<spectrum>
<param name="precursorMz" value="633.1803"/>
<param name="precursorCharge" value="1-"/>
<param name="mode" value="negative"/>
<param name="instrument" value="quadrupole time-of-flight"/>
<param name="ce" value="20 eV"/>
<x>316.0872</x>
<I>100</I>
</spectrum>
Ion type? [2M-H]-. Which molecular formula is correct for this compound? C14H15N5O2S. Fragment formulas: 316.0872 C14H14N5O2S-.
